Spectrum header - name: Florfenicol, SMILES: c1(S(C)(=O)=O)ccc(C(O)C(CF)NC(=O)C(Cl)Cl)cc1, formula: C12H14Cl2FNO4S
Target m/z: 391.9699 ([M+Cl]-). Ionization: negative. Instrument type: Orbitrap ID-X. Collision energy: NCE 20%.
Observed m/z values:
major [> 30 %] at m/z 335.9857 [C12H12Cl2NO4S-] / 355.9918 [C12H13Cl2FNO4S-].
moderate [5–30 %] at m/z 119.0495 / 151.9666 [C4H4Cl2NO-] / 183.0109 / 185.0268 [C8H9O3S-] / 218.9877.
minor [≤ 5 %] at m/z 227.0374 [C10H11O4S-] / 272.0387 [C11H11FNO4S-].
